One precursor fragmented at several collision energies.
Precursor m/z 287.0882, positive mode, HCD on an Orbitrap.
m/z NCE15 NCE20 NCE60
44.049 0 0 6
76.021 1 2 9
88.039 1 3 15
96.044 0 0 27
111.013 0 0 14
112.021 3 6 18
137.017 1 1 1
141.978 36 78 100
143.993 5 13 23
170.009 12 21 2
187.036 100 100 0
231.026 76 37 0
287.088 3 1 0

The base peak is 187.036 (C7H11N2S2+) when the collision energy is low and 141.978 (C5H4NS2+) when it is high.
ADDUCT	[M+H]+
FRAGMENTS	231.026 C8H11N2O2S2+; 187.036 C7H11N2S2+; 170.009 C7H8NS2+; 143.993 C5H6NS2+; 141.978 C5H4NS2+; 112.021 C5H6NS+; 111.013 C5H5NS+; 96.044 C5H6NO+
FORMULA	C12H18N2O2S2
SMILES	CC(C)(C)OC(=O)NCCSSc1ccccn1
